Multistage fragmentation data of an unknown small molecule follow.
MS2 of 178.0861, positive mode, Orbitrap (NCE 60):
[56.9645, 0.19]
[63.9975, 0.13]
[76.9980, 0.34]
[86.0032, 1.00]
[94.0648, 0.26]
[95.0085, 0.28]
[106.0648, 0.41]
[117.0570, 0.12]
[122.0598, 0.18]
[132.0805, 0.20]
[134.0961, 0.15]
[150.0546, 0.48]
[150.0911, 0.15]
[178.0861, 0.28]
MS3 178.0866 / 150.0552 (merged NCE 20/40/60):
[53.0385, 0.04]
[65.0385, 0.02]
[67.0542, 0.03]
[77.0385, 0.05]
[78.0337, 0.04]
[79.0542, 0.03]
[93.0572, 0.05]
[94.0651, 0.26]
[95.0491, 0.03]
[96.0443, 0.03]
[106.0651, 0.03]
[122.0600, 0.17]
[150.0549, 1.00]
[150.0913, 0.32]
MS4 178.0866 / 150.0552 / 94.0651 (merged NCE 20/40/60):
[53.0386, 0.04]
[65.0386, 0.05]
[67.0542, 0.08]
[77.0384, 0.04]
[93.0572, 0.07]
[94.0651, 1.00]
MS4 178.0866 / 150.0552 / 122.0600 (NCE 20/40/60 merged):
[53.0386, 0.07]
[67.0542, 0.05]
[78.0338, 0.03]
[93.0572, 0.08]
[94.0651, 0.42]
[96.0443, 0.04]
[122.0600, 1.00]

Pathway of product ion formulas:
C10H12NO2+, minus C2H4 gives C8H8NO2+, minus C2O2 gives C6H8N+
C10H12NO2+, minus C2H4 gives C8H8NO2+, minus CO gives C7H8NO+
1. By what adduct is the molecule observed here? [M+H]+
2. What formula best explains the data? C10H11NO2
3. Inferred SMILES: O=C(O)c1ccnc2c1CCCC2
